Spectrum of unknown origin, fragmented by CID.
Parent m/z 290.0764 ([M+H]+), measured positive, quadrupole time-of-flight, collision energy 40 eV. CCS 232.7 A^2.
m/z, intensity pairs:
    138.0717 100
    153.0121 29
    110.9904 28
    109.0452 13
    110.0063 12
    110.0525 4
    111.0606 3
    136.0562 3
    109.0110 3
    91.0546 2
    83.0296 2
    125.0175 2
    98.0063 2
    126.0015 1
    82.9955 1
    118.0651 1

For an [M+H]+ ion, the uncharged species has mass 290.0764 - 1.0073 = 289.0691 Da.
Neutral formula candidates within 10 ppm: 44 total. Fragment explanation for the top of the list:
C11H13F2N3O2S -1.8 ppm, 100%
C14H12FN3OS +2.1 ppm, 100%
C12H14F2NO3P +4.1 ppm, 100%
C7H9F2N9S +7.5 ppm, 100%
Product-ion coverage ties C14H12FN3OS with C7H9F2N9S; formula assigned as C14H12FN3OS (+2.1 ppm, RDBE 10).
MS2 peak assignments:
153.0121 C6H5N2OS+, loss of C8H8FN
138.0717 C8H9FN+, loss of C6H4N2OS
110.0525 C7H7F+, loss of C7H6N3OS
109.0452 C7H6F+, loss of C7H7N3OS; fluorobenzyl
Proposed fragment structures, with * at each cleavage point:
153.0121 *c1nnc(-c2cccs2)o1
138.0717 *CNc1cc(F)ccc1C
110.0525 *c1cc(F)ccc1C
109.0452 *c1cc(F)ccc1C
The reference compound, Cc1ccc(F)cc1NCc1nnc(-c2cccs2)o1, has the formula C14H12FN3OS.
